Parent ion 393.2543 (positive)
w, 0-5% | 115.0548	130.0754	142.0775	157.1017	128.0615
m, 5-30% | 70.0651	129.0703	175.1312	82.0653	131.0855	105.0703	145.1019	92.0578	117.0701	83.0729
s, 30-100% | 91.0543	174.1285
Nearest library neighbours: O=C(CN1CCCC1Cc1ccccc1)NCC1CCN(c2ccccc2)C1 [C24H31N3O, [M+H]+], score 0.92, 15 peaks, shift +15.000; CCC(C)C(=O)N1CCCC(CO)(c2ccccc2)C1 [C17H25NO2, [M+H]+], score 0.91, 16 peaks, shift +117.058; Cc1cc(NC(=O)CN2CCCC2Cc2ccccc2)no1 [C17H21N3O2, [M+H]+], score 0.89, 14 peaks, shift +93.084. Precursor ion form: [M+H]+. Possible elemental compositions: C25H32N2O2 (+1.6 ppm), C15H33FN8OS (-3.0 ppm), C17H36N4O4S (+3.3 ppm), C19H37FN2O3S (-9.9 ppm); 36 CHNOPSFCl formulas within 10 ppm. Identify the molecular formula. C25H32N2O2. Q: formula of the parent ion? C25H33N2O2+. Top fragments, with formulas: 174.1285 C12H16N+, 145.1019 C11H13+, 131.0855 C10H11+, 129.0703 C10H9+, 105.0703 C8H9+, 91.0543 C7H7+, 82.0653 C5H8N+, 70.0651 C4H8N+. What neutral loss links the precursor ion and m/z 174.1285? C13H17NO2. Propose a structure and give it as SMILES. c1ccccc1C1(CNC(=O)CN2CCCC2Cc2ccccc2)CCOCC1. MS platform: Bruker timsTOF Pro 2. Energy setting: 60 eV. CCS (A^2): 198.8.
